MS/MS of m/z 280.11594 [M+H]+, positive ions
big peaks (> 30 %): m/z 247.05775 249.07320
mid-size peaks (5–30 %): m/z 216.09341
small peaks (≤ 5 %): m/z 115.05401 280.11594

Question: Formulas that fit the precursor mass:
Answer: C18H17NS (+1.8 ppm), C9H17F4NO4 (-2.5 ppm), C8H15F2N7S (+3.2 ppm), C8H18N5O4P (-3.5 ppm); 11 CHNOPSFCl formulas within 5 ppm
Question: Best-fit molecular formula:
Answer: C18H17NS
Question: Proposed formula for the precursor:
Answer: C18H18NS+
Question: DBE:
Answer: 11
Question: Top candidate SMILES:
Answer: CNCc1ccccc1Sc1cccc2ccccc12
Question: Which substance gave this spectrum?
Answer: IFN alpha-IFNAR-IN-1
Question: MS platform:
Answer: Orbitrap ID-X
Question: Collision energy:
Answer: 20% (normalized)
